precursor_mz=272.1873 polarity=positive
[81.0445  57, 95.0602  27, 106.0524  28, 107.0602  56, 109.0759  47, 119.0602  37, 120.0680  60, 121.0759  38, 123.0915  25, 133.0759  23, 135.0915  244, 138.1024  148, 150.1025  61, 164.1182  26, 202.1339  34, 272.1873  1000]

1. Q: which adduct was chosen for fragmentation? [M+H]+
2. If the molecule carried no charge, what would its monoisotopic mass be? 271.1797
3. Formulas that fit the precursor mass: C15H21N5 (+1.2 ppm), C12H22FN5O (-3.0 ppm)
4. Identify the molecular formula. C15H21N5
5. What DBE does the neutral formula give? 8
6. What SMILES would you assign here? CCc1cc(N2CCC(c3ncc[nH]3)CC2)nc(C)n1
7. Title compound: 4-ethyl-6-[4-(1H-imidazol-2-yl)piperidin-1-yl]-2-methylpyrimidine
8. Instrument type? Orbitrap ID-X
9. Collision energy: stepped or merged NCE 20/60
